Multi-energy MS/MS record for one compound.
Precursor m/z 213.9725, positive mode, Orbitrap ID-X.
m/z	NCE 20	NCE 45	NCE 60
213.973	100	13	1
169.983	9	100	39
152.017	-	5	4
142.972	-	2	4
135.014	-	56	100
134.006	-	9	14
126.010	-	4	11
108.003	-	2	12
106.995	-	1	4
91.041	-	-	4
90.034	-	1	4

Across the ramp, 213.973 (C8H5ClNO2S+) is the base peak at the low end and 135.014 (C7H5NS+) at the high end.
ADDUCT	[M+H]+
FRAGMENTS	169.983 C7H5ClNS+; 135.014 C7H5NS+; 134.006 C7H4NS+
FORMULA	C8H4ClNO2S
SMILES	O=C(O)c1sc2ncccc2c1Cl
NAME	3-Chlorothieno[2,3-b]pyridine-2-carboxylic acid
